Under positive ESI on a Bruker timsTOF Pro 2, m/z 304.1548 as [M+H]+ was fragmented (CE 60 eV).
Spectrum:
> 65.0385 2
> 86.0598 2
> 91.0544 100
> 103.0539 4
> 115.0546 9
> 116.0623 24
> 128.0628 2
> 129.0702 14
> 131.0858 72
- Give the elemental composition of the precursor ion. C17H22NO4+
- Exercise: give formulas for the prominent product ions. 131.0858 C10H11+, 129.0702 C10H9+, 116.0623 C9H8+, 115.0546 C9H7+, 103.0539 C8H7+, 91.0544 C7H7+
- What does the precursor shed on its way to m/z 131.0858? C7H11NO4
- MolecularFormula: C17H21NO4
- RDBE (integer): 8
- Detected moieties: ester, amide, alcohol, methoxy, benzene ring
- Please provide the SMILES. C(=O)(OC)C1(NC(=O)C2CCCc3ccccc32)CC(O)C1
